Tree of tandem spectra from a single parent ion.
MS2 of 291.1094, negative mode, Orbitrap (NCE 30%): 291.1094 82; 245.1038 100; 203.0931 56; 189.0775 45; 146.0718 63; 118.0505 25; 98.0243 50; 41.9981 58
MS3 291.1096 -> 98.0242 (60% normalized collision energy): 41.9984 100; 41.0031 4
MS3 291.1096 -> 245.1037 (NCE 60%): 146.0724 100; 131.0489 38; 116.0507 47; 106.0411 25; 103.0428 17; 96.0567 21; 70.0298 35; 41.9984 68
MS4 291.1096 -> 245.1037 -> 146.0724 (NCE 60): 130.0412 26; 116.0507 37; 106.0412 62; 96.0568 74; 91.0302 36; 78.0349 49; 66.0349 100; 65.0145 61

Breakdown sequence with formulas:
C13H15N4O4- -(C9H11N3O2)-> C4H4NO2-
C13H15N4O4- -(CH2O2)-> C12H13N4O2- -(C4H5NO2)-> C8H8N3-
Identify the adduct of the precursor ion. [M-H]-. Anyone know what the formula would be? C13H16N4O4. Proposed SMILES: OC(C)(CNC(=O)c1cnc2cc(C)nn2c1C)C(=O)O.
